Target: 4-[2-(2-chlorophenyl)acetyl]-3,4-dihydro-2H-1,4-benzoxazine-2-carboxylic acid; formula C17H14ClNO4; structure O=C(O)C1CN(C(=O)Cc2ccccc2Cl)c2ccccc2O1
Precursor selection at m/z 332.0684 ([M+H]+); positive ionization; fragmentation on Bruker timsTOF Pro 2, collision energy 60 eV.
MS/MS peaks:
79.054; 5 / 89.039; 19 / 99.000; 9 / 106.065; 13 /
125.016; 100 / 134.060; 7
CCS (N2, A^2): 167.4
